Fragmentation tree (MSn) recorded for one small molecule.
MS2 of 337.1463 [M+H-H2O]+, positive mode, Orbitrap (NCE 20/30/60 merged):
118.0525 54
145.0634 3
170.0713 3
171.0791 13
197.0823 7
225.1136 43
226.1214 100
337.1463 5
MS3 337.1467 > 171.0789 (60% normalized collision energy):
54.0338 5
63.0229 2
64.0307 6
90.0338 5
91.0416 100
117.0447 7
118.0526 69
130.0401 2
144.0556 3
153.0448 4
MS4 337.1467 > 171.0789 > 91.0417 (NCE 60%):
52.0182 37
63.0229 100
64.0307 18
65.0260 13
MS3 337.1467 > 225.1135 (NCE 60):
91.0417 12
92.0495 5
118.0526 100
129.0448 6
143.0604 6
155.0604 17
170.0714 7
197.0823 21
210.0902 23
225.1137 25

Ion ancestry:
C19H18FN4O+ -(C9H9FNO)-> C10H9N3+ -(C4H4N2)-> C6H5N+
C19H18FN4O+ -(C6H5FO)-> C13H13N4+
Candidate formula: C19H19FN4O2
Top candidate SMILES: CCc1nc(-c2ccccc2NC(=O)C(C)Oc2ccccc2F)n[nH]1
